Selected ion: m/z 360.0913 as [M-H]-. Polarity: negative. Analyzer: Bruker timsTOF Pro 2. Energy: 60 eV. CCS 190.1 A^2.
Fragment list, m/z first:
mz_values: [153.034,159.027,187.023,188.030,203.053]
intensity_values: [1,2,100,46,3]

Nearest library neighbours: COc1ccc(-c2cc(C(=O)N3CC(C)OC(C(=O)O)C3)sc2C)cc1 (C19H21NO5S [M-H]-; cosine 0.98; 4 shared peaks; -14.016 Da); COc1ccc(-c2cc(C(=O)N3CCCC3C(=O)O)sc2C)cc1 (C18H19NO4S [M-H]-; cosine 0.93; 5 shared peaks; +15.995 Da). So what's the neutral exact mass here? 361.0984. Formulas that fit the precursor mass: C18H19NO5S (+0.5 ppm), C11H16FN7O4S (+4.8 ppm), C10H20FN3O8S (+8.5 ppm); 98 CHNOPSFCl formulas within 10 ppm. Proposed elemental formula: C18H19NO5S. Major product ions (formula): 203.053 C12H11OS-; 188.030 C11H8OS-; 187.023 C11H7OS-. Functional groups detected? carboxylic acid, amide, methoxy, benzene ring, morpholine, thiophene. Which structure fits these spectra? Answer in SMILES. COc1ccc(-c2cc(C(=O)N3CCOC(C(=O)O)C3)sc2C)cc1.
